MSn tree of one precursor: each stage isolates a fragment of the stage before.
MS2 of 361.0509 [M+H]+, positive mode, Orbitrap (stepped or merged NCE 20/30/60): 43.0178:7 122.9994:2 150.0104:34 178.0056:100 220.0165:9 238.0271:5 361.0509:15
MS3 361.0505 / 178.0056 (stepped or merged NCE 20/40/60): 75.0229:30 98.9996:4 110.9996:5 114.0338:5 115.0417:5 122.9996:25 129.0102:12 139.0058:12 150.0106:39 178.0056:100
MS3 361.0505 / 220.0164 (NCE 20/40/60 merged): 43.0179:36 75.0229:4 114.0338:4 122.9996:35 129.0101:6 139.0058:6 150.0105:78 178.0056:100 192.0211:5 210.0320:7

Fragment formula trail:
C18H15Cl2N2O2+, minus C9H10ClNO gives C9H5ClNO+
C18H15Cl2N2O2+, minus C7H8ClN gives C11H7ClNO2+
1. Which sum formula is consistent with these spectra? C18H14Cl2N2O2
2. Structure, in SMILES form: Cc1onc(-c2ccccc2Cl)c1C(=O)N(C)c1ccc(Cl)cc1
3. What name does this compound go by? TGR5 Receptor Agonist
